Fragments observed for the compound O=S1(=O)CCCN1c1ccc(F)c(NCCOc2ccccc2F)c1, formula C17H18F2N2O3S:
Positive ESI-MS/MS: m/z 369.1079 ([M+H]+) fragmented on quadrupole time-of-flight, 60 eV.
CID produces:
peak 165.0827 100; peak 150.0598 18; peak 149.0561 7; peak 148.0560 10; peak 145.0769 9; peak 137.0629 40; peak 136.0561 38; peak 135.0484 11; peak 124.0558 8; peak 123.0480 8; peak 122.0407 12; peak 118.0648 16; peak 117.0577 23; peak 111.0506 7; peak 110.0528 11; peak 109.0452 15; peak 95.0297 7; peak 91.0547 8
